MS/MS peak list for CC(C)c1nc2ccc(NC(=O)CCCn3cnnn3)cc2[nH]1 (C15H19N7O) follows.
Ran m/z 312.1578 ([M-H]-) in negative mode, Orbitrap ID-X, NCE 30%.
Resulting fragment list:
1) 41.0140(25.5)
2) 69.0203(3.4)
3) 109.0401(25.7)
4) 131.0481(10.8)
5) 174.1028(100.0)
6) 200.0819(14.3)
7) 242.1289(57.3)
8) 284.1506(42.5)
9) 312.1570(10.6)
